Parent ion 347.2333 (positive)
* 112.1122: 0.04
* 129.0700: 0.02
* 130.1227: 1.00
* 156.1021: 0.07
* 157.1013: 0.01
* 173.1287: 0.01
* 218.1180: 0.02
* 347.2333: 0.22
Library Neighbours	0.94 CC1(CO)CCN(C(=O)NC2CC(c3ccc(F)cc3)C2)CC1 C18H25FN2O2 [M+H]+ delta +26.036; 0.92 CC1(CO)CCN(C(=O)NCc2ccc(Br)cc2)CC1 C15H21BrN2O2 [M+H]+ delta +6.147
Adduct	[M+H]+
Formula	C20H30N2O3
Fragments	156.1021 C8H14NO2+, 130.1227 C7H16NO+, 112.1122 C7H14N+
Smiles	CC1CN(C(=O)NCC2(c3ccccc3)CCOCC2)CC(C)(C)O1
Instrument	Orbitrap ID-X
Collision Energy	NCE 20
